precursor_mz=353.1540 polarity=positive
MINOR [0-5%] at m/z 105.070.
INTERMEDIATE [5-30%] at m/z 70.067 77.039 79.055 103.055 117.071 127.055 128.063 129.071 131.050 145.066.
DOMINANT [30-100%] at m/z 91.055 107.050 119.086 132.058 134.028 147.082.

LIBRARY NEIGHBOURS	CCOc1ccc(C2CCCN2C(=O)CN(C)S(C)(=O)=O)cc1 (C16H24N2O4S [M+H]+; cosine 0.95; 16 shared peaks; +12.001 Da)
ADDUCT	[M+H]+
CANDIDATE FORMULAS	C17H24N2O4S (+3.0 ppm), C17H25ClN4S (-6.0 ppm), C12H22F2N6O2S (-7.3 ppm); 69 CHNOPSFCl formulas within 10 ppm
FORMULA	C17H24N2O4S
DIAGNOSTIC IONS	91.055 = benzyl/tropylium, 77.039 = phenyl
GROUPS	amide; sulfonamide; benzene ring; pyrrolidine
SMILES	CCOc1ccc(C2CCCN2C(=O)CN2CCCS2(=O)=O)cc1
INSTRUMENT	Bruker timsTOF Pro 2
COLLISION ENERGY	60 eV
